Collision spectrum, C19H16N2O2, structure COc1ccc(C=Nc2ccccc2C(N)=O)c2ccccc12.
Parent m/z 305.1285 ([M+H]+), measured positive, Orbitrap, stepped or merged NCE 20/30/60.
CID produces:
strong (over 30%): 288.102 [C19H14NO2+] | medium (5 to 30%): 130.029 [C8H4NO+]	217.089 [C16H11N+]	244.076 [C17H10NO+]	245.084 [C17H11NO+]	256.076 [C18H10NO+]	273.079 [C18H11NO2+]	305.128 [C19H17N2O2+] | weak (up to 5%): 95.049	105.033 [C7H5O+]	120.044 [C7H6NO+]	200.071	257.084 [C18H11NO+]	272.071 [C18H10NO2+]
